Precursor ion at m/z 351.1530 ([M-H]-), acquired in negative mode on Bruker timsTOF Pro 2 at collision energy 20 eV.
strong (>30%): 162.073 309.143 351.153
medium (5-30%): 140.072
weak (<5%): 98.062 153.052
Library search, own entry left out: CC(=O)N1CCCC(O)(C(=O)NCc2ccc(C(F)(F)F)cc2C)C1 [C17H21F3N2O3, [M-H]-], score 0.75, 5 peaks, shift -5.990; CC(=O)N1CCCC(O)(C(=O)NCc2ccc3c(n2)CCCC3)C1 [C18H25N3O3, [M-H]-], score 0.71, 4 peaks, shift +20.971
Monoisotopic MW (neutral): 352.1598
Deduce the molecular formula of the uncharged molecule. C18H22F2N2O3
Top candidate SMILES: CC(=O)N1CCCC(O)(C(=O)NCC2(c3ccc(F)cc3F)CC2)C1
